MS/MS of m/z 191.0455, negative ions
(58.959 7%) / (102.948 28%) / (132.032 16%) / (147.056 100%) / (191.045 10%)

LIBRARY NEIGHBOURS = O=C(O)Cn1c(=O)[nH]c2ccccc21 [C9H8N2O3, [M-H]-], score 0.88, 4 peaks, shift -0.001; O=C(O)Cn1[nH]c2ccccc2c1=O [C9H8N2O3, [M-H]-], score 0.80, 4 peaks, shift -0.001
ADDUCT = [M-H]-
FORMULA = C9H8N2O3
NEUTRAL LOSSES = CO2 (carbon dioxide) to 147.056
SMILES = Cn1c(=O)[nH]c2ccc(C(=O)O)cc21
INSTRUMENT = Orbitrap ID-X
COLLISION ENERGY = 30% (normalized)
